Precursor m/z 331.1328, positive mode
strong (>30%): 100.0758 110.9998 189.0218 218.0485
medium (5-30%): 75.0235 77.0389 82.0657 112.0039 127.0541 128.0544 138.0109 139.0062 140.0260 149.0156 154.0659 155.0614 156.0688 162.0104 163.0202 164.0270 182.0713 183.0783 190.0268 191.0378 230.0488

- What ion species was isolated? [M+H]+
- So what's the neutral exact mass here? 330.1247
- Candidate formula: C17H19ClN4O
- Substructure-indicative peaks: 77.0389 = phenyl
- What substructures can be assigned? alcohol, tertiary amine, benzene ring, pyrrolidine, aryl chloride
- Deduced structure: OC1CCN(C2CN(c3ccc(-c4ccccc4Cl)nn3)C2)C1
- What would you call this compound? (3R)-1-{1-[6-(2-chlorophenyl)pyridazin-3-yl]azetidin-3-yl}pyrrolidin-3-ol
- Instrument: Bruker timsTOF Pro 2
- Which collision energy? 60 eV
- Collision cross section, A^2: 182.1
